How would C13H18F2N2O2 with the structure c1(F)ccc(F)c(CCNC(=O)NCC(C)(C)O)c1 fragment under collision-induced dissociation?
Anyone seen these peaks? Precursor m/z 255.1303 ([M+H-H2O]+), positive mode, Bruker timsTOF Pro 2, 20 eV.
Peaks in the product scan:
72.0810 (100)
255.1311 (86)
141.0514 (6)
